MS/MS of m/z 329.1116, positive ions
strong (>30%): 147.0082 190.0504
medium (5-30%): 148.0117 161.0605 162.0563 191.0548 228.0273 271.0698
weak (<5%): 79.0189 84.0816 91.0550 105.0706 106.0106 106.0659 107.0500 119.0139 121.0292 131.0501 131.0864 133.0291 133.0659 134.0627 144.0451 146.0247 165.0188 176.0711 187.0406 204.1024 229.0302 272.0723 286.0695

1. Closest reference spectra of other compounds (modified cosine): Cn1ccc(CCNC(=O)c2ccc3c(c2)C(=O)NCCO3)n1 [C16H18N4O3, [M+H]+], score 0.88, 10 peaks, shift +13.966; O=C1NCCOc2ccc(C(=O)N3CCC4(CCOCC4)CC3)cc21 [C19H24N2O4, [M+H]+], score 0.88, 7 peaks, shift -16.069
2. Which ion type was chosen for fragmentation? [M+H]+
3. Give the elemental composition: C15H15F3N2O3
4. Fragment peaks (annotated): 271.0698 C12H10F3N2O2+, 228.0273 C10H5F3NO2+, 190.0504 C10H8NO3+, 147.0082 C8H3O3+
5. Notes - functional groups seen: amide, lactam, benzene ring, trifluoromethyl
6. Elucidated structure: C=CCN(CC(F)(F)F)C(=O)c1ccc2c(c1)C(=O)NCCO2
7. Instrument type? Bruker timsTOF Pro 2
8. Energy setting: 40 eV
9. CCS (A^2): 170.3
